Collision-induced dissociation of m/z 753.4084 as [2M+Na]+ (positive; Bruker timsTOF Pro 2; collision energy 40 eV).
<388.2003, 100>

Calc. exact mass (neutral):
365.2103
Deduce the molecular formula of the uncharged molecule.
C22H27N3O2
Proposed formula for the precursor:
C44H54N6NaO4+
